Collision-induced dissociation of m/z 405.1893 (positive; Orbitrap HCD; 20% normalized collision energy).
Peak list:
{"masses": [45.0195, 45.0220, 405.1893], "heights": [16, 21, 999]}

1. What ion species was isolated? [M+H]+
2. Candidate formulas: C17H28F4O6 (-0.4 ppm), C21H23F3N4O (-0.9 ppm), C17H29ClN4O5 (-1.5 ppm), C10H26ClFN10O4 (+2.3 ppm), C14H20F4N10 (+2.9 ppm); 56 CHNOPSFCl formulas within 5 ppm
3. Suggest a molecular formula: C21H23F3N4O
4. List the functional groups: amide; benzene ring; piperidine; trifluoromethyl
5. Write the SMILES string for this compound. O=C(NC1CCN(c2cc3c(nn2)CCCC3)CC1)c1cccc(C(F)(F)F)c1
